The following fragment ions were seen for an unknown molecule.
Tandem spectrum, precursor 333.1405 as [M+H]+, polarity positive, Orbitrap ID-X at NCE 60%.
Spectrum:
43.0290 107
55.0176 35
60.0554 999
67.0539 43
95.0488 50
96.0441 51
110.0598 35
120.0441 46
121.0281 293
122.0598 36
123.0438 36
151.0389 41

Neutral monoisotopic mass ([M+H]+): 333.1405 - 1.0073 = 332.1332 Da
34 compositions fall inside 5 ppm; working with C12H20N4O7 (+0.1 ppm; RDBE 5).
Working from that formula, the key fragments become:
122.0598 C7H8NO+, loss of C5H13N3O6
120.0441 C7H6NO+, loss of C5H15N3O6
96.0441 C5H6NO+, loss of C7H15N3O6
60.0554 CH6N3+, loss of C11H15NO7
43.0290 CH3N2+, loss of C11H18N2O7
Our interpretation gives Zanamivir (C12H20N4O7): CC(=O)NC1C(N=C(N)N)C=C(C(=O)O)OC1C(O)C(O)CO
Note: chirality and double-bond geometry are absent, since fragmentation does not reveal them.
